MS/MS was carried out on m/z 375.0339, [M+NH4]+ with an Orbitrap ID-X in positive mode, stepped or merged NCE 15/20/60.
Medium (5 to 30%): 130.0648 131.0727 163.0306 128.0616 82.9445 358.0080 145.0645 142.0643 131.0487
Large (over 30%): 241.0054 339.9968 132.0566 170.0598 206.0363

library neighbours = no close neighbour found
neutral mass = 357.0005
candidate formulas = C10H16Cl2F3NOS2 (-0.5 ppm), C12H14Cl2FNO4S (-1.1 ppm), C13H10Cl2FN5S (-4.8 ppm); 72 CHNOPSFCl formulas within 5 ppm
formula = C12H14Cl2FNO4S
precursor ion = C12H18Cl2FN2O4S+
fragments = 358.0080 C12H15Cl2FNO4S+, 339.9968 C12H13Cl2FNO3S+, 131.0487 C9H7O+, 82.9445 CHCl2+
neutral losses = H3N (ammonia from the adduct) to 358.0080
smiles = CS(=O)(=O)c1ccc(C(O)C(CF)NC(=O)C(Cl)Cl)cc1
name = Florfenicol
